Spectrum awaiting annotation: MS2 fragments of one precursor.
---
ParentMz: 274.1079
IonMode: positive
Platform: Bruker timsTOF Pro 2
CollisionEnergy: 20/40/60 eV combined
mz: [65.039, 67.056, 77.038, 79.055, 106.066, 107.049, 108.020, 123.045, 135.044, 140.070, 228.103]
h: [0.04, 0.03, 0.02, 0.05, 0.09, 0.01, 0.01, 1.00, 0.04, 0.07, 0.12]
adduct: [M+H]+
diagnostic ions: 77.038 = phenyl
formula: C15H15NO4
rdbe: 9
name: (2S)-2-[(5-ethylfuran-2-yl)formamido]-2-phenylacetic acid
smiles: CCc1ccc(C(=O)NC(C(=O)O)c2ccccc2)o1
